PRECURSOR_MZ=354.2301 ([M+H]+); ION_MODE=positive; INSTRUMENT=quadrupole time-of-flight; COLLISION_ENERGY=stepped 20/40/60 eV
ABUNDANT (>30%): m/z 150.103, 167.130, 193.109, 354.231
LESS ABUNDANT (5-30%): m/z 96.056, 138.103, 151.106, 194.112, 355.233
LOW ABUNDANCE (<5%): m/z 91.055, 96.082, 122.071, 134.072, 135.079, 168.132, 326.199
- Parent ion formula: C20H28N5O+
- For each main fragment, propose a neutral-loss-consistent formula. 193.109 C9H13N4O+; 167.130 C8H15N4+; 150.103 C8H12N3+; 138.103 C7H12N3+; 96.056 C4H6N3+
- Precursor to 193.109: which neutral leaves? C11H15N
- What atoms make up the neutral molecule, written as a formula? C20H27N5O
- Which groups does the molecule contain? urea; benzene ring
- Chemical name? 3-[(1-phenylcyclobutyl)methyl]-1-({5H,6H,7H,8H,9H-[1,2,4]triazolo[4,3-a]azepin-3-yl}methyl)urea
- Structure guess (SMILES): O=C(NCc1nnc2n1CCCCC2)NCC1(c2ccccc2)CCC1
